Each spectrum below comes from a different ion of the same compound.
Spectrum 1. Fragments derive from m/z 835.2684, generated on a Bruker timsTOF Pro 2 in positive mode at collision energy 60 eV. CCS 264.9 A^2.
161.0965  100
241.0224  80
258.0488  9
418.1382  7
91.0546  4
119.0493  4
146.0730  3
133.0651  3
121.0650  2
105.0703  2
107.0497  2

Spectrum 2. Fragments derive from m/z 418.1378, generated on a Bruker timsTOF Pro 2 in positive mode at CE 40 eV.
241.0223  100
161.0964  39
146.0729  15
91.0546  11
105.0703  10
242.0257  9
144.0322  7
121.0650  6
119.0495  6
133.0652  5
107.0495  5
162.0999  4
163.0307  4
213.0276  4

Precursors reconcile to 417.1306 from 835.2684 as [2M+H]+, 417.1305 from 418.1378 as [M+H]+.
Q: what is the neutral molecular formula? C21H18F3N3O3
Fragment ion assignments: from the [M+H]+ precursor, 241.0223 C10H4F3N2O2+; 161.0964 C11H13O+; 144.0322 C8H4N2O+; 105.0703 C8H9+; 91.0546 C7H7+
Propose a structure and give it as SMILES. COc1ccccc1C1(CNC(=O)c2cccc(-c3noc(C(F)(F)F)n3)c2)CC1
What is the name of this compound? N-{[1-(2-methoxyphenyl)cyclopropyl]methyl}-3-[5-(trifluoromethyl)-1,2,4-oxadiazol-3-yl]benzamide
